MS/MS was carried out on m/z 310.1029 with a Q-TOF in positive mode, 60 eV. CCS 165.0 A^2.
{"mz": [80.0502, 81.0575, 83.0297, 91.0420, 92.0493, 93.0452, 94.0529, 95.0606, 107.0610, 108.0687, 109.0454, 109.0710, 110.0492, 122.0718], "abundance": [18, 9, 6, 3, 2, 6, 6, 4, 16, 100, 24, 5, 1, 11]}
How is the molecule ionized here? [M+H]+
Enter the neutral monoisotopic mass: 309.0947
Precursor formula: C14H17FN3O2S+
Fragment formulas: 122.0718 C6H8N3+, 109.0454 C7H6F+, 108.0687 C6H8N2+, 95.0606 C5H7N2+, 94.0529 C5H6N2+, 93.0452 C5H5N2+
Ion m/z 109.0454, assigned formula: C7H6F+
Best-fit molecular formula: C14H16FN3O2S
Structure, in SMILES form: C(c1ccccc1F)S(=O)(=O)Nc1cccnc1N(C)C
